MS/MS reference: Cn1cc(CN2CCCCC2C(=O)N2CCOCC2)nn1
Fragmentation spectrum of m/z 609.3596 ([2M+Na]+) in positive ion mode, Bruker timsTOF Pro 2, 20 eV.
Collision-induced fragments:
LARGE [above 30% of base peak] | 316.174
SMALL [below 5%] | 36.002	138.106	217.999
